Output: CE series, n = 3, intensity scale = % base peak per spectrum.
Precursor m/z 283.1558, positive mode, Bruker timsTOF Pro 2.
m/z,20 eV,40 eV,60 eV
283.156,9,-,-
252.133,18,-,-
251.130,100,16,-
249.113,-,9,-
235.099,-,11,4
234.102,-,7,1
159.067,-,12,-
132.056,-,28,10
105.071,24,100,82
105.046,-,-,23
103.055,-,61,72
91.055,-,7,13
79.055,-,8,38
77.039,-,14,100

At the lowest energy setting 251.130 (C15H15N4+) is the base peak; at the highest, 77.039 (C6H5+) is.
Q: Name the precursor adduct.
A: [M+H]+
Q: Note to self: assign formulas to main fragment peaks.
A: 251.130 C15H15N4+, 235.099 C14H11N4+, 159.067 C8H7N4+, 132.056 C7H6N3+, 105.071 C8H9+, 105.046 C6H5N2+, 103.055 C8H7+, 91.055 C7H7+
Q: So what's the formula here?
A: C16H18N4O
Q: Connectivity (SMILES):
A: COCc1ccccc1CNc1nnc(C)c(C)c1C#N
